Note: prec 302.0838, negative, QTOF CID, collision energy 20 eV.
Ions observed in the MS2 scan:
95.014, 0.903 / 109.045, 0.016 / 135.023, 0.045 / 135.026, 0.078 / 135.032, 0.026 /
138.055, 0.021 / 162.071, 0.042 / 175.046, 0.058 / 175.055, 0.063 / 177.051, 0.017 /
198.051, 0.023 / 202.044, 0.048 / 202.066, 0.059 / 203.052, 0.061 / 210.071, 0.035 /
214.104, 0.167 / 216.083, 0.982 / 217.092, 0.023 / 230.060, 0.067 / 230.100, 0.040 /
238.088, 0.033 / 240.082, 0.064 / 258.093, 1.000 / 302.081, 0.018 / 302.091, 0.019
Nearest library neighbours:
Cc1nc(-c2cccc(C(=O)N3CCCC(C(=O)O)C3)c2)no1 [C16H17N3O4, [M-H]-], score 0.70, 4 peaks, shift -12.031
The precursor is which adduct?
[M-H]-
Q: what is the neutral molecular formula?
C16H14FNO4
Candidate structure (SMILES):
O=C(O)c1ccc(C(=O)N(Cc2cccc(F)c2)C2CC2)o1
